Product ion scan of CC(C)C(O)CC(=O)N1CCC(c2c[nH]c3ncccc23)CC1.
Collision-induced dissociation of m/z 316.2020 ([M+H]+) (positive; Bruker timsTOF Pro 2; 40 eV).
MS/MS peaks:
84.081[471]; 119.061[373]; 131.061[439]; 144.069[146]; 157.076[195]; 171.092[92]; 183.092[177]; 185.108[332]; 200.082[999]; 202.134[469]; 228.114[107]; 298.192[80]
Collision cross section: 182.8
